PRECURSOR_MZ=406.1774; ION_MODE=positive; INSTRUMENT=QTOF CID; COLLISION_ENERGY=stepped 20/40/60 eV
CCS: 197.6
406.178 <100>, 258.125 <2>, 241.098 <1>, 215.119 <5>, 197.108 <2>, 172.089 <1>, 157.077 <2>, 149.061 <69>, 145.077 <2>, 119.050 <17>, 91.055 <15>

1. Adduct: [M+H]+
2. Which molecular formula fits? C23H23N3O4
3. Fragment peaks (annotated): 215.119 C13H15N2O+; 149.061 C9H9O2+; 119.050 C8H7O+; 91.055 C7H7+
4. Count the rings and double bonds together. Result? 14
5. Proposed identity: (2S,3S)-N-[1-(1,3-dioxaindan-5-yl)ethyl]-2-(1-phenyl-1H-pyrazol-4-yl)oxolane-3-carboxamide
6. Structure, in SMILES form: CC(NC(=O)C1CCOC1c1cnn(-c2ccccc2)c1)c1ccc2c(c1)OCO2
